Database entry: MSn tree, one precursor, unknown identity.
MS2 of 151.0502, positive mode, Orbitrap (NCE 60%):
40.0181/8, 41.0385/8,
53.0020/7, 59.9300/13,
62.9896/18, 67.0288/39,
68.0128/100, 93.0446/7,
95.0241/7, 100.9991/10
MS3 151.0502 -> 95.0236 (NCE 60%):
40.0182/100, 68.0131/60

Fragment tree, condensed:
C7H7N2O2+ -(C3H4O)-> C4H3N2O+
{"adduct": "[M+H-H2O]+", "formula": "C7H8N2O3", "smiles": "O=C(O)c1cc2n(n1)CCCO2"}
